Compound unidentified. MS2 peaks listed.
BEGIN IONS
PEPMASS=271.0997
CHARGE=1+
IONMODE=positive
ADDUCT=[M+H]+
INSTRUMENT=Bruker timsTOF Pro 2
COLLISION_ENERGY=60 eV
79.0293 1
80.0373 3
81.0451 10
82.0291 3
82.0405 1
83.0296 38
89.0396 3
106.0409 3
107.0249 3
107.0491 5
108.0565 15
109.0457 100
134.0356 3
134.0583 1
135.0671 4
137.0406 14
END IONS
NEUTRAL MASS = 270.0917
PRECURSOR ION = C14H12FN4O+
FORMULA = C14H11FN4O
RDBE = 11
SMILES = Cc1cc(F)ccc1C(=O)Nc1ccc2nncn2c1
